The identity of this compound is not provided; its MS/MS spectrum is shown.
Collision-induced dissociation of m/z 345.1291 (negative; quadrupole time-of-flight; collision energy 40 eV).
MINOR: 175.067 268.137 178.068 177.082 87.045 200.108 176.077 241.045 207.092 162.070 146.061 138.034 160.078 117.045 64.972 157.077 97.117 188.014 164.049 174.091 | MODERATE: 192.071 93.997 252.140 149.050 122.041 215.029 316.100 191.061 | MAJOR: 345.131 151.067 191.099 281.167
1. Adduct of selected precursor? [M-H]-
2. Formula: C15H23FN2O4S
3. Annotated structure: CNS(=O)(=O)c1ccc(N2CC(COC)OC(C)(C)C2)c(F)c1
